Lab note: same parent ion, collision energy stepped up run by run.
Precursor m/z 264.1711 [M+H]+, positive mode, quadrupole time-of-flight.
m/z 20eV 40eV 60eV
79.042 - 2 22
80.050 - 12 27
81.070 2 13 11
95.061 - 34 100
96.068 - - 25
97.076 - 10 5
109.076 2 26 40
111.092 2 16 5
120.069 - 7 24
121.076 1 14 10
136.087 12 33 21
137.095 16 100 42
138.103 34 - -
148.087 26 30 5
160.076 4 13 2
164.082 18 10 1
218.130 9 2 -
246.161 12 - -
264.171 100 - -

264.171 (C14H22N3O2+) dominates at low energy and 95.061 (C5H7N2+) at high energy.
Which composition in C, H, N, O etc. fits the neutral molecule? C14H21N3O2
2D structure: Cc1cc(CNC(=O)C(C)(O)C2CCC2)nc(C)n1
